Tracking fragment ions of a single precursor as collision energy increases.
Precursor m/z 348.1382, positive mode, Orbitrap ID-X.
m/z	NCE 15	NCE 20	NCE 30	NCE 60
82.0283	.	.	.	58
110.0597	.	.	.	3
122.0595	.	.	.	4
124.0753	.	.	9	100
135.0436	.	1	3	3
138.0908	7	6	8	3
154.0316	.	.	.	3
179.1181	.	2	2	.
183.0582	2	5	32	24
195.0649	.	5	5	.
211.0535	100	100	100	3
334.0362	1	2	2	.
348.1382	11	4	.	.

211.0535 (C9H11N2O2S+) is most intense at low collision energy but is overtaken by 124.0753 (C7H10NO+) at high collision energy.
Question: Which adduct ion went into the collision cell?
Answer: [M+H]+
Question: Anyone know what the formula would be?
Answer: C17H21N3O3S
Question: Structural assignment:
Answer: CCCc1cc(=O)nc(SCC(=O)Nc2ccc(OCC)cc2)[nH]1
